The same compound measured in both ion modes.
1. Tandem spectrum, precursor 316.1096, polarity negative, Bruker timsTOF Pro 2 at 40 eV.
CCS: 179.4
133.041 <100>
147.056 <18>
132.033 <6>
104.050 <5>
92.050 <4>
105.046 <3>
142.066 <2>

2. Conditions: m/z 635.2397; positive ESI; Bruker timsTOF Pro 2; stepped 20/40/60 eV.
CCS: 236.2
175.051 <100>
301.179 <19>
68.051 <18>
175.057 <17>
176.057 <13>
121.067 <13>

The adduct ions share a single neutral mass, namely 317.1169 from 316.1096 as [M-H]-; 317.1162 from 635.2397 as [2M+H]+.
Suggest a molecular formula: C19H15N3O2. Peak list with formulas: from the [2M+H]+ precursor, 175.051 C9H7N2O2+. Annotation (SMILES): Cc1ccn(CC(=O)Nc2cccc3ccccc23)c(=O)c1C#N. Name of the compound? 2-(3-cyano-4-methyl-2-oxo-1,2-dihydropyridin-1-yl)-N-(naphthalen-1-yl)acetamide.
